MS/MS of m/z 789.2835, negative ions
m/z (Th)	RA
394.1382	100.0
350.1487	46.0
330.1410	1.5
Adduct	[2M-H]-
Formula	C19H20F3N3O3
Smiles	CCn1ncc(C(=O)N2CCC(C(=O)O)(c3ccccc3)CC2)c1C(F)(F)F
Instrument	Bruker timsTOF Pro 2
Collision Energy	20 eV
Ccs	277.7
